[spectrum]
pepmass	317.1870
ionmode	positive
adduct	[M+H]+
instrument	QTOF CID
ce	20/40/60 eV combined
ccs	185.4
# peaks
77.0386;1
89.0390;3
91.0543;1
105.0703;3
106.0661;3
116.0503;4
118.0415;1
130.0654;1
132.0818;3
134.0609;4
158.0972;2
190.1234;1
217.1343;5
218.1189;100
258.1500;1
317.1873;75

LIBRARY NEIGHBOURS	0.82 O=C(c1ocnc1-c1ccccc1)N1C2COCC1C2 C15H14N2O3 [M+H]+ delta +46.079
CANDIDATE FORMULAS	C13H27F3N2OS (+0.3 ppm), C18H24N2O3 (+3.3 ppm), C12H25N6O2P (+6.5 ppm), C13H24F4N2O2 (+7.4 ppm), C13H22F2N6O (-8.2 ppm); 25 CHNOPSFCl formulas within 10 ppm
FORMULA	C18H24N2O3
PRECURSOR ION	C18H25N2O3+
FRAGMENTS	218.1189 C13H16NO2+, 217.1343 C13H17N2O+, 134.0609 C8H8NO+, 116.0503 C8H6N+, 106.0661 C7H8N+
SMILES	CC(C)(C)C(=O)NCc1ccc(C(=O)N2C3COCC2C3)cc1
